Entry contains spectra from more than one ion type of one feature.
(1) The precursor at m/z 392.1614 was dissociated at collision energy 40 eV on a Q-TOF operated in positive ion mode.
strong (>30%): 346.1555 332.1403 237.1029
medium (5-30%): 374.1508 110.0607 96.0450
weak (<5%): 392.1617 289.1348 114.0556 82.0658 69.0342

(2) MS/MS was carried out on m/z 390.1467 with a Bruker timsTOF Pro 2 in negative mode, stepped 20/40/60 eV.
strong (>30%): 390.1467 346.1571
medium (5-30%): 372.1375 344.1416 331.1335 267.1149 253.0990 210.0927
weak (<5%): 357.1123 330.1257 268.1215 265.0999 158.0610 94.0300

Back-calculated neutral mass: 391.1541 from 392.1614 as [M+H]+, 391.1540 from 390.1467 as [M-H]-.
formula: C22H21N3O4
fragments: from the [M+H]+ precursor, 374.1508 C22H20N3O3+; 346.1555 C21H20N3O2+; 332.1403 C20H18N3O2+; 237.1029 C15H13N2O+; 96.0450 C5H6NO+
smiles: Cc1cc(C=Cc2nc(C)c(CCC(=O)O)c(=O)[nH]2)ccc1Oc1cccnc1
